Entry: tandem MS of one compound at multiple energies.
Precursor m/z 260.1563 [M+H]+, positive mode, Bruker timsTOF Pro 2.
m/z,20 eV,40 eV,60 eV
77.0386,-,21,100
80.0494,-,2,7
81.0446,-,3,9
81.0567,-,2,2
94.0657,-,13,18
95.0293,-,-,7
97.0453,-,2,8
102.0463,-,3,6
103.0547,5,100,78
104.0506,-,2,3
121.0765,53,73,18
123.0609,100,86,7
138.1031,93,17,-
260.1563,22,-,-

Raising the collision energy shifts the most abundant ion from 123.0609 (C8H8F+) to 77.0386 (C6H5+).
FORMULA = C15H18FN3
SMILES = CC(NC1CCc2[nH]ncc2C1)c1cccc(F)c1
